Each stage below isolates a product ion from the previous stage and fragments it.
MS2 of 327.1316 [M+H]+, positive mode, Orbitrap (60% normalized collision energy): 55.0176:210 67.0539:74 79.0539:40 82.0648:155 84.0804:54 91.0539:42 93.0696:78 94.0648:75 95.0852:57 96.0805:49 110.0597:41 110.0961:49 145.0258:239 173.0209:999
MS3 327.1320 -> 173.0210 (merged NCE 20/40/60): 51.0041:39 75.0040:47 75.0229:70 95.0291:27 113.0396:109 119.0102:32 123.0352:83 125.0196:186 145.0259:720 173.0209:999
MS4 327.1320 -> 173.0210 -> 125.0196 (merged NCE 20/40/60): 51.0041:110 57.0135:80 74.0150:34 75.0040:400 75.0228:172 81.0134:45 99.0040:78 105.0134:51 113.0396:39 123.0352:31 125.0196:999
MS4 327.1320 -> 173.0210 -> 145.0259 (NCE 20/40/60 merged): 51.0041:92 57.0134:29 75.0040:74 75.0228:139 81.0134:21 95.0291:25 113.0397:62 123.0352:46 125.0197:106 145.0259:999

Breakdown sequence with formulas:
C16H18F3N2O2+ -(C8H14N2O)-> C8H4F3O+ -(CHFO)-> C7H3F2+
C16H18F3N2O2+ -(C8H14N2O)-> C8H4F3O+ -(CO)-> C7H4F3+
Formula: C16H17F3N2O2
Smiles: O=C1CCC(NC(=O)c2cccc(C(F)F)c2F)C2(CCC2)N1
